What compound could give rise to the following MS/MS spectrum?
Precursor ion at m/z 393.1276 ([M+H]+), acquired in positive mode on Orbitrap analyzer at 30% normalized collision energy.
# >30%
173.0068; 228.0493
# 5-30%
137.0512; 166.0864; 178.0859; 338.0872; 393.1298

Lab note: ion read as [M+H]+, so M = 393.1276 - 1.0073 = 392.1203 Da.
87 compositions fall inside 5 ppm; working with C19H21FN2O4S (-0.7 ppm; RDBE 10).
Top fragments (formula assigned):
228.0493 C10H11FNO2S+, loss of C9H11NO2
178.0859 C10H12NO2+, loss of C9H10FNO2S
173.0068 C7H6FO2S+, loss of C12H16N2O2
166.0864 C9H12NO2+, loss of C10H10FNO2S
Which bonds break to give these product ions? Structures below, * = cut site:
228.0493 *C1CN(S(=O)(=O)c2ccc(F)c(C)c2)C1
178.0859 *C(*)Oc1cc(C)n(C2CC2)c(=O)c1
173.0068 *S(=O)(=O)c1ccc(F)c(C)c1
166.0864 *Oc1cc(C)n(C2CC2)c(=O)c1
This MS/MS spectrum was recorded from Cc1cc(S(=O)(=O)N2CC(Oc3cc(C)n(C4CC4)c(=O)c3)C2)ccc1F, which has the formula C19H21FN2O4S.
